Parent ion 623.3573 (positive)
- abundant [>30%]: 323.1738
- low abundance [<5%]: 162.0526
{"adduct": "[2M+Na]+", "formula": "C18H24N2O2", "fragments": "323.1738 C18H24N2NaO2+", "rdbe": "8", "smiles": "O=C1CCCCN1CC(=O)N1CCCCC1c1ccccc1", "instrument": "Bruker timsTOF Pro 2", "collision_energy": "60 eV", "ccs": "247.9"}
